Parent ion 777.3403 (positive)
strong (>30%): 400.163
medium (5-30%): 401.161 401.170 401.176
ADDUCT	[2M+Na]+
NEUTRAL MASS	377.1739
FORMULA	C22H23N3O3
FRAGMENTS	400.163 C22H23N3NaO3+
INSTRUMENT	Bruker timsTOF Pro 2
COLLISION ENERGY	20 eV
CCS	268.1
